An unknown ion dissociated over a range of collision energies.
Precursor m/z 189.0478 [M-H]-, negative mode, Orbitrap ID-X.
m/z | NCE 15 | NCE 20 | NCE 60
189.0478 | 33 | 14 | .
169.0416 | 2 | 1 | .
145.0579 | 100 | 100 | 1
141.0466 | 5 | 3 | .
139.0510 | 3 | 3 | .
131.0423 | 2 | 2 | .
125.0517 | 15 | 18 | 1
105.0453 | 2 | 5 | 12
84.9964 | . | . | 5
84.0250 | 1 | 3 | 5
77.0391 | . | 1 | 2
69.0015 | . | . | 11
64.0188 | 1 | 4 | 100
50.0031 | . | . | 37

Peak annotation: 145.0579 C6H7F2N2-, 125.0517 C6H6FN2-, 105.0453 C6H5N2-. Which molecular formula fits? C7H8F2N2O2. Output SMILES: Cc1nn(C)c(C(F)F)c1C(=O)O.
